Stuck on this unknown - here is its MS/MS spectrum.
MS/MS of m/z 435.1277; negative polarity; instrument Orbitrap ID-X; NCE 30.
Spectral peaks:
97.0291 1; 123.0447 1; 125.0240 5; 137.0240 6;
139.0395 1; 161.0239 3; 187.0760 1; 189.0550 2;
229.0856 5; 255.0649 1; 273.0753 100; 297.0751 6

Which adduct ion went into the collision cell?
[M-H]-
Monoisotopic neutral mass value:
436.1369
Q: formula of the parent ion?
C21H23O10-
List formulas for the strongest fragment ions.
297.0751 C17H13O5-, 273.0753 C15H13O5-, 229.0856 C14H13O3-, 137.0240 C7H5O3-, 125.0240 C6H5O3-
Label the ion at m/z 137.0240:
C7H5O3-
Losses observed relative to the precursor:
C6H10O5 (an anhydrohexose) to 273.0753
Neutral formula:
C21H24O10
double_bond_equivalents:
10
Superclass/class:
Flavonoid glycosides
Natural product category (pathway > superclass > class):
Shikimates and Phenylpropanoids / Flavonoids
What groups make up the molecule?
phenol; alcohol; glycoside; benzene ring
Compound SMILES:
OCC1OC(Oc2cc(O)c3c(c2)OC(c2ccc(O)cc2)C(O)C3)C(O)C(O)C1O
Isolated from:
Wisteria floribunda
